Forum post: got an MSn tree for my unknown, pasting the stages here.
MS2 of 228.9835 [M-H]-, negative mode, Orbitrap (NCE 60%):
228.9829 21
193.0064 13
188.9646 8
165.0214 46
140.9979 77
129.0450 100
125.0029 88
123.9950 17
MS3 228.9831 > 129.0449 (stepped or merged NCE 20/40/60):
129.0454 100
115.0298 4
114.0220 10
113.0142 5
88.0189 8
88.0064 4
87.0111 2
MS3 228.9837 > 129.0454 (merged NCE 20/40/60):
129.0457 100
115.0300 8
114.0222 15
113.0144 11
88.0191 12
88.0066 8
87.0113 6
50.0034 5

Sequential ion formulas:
C8H6ClN2O2S- -(ClHO2S)-> C8H5N2-
C8H6ClN2O2S- -(ClHO2S)-> C8H5N2-
Give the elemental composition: C8H7ClN2O2S. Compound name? diazoxide. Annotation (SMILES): CC1=NS(=O)(=O)c2cc(Cl)ccc2N1.
